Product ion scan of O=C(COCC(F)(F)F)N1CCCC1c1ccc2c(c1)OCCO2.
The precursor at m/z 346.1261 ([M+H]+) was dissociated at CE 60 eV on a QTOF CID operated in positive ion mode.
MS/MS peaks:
91.0547   457 | 105.0704   454 | 113.0214   452 | 115.0548   868 | 117.0704   919 | 118.0419   852 | 127.0549   228 | 128.0621   217 | 129.0702   222 | 131.0499   230 | 133.0655   372 | 145.0653   381 | 146.0726   196 | 149.0603   689 | 174.0683   999 | 189.0917   469
CCS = 172.5
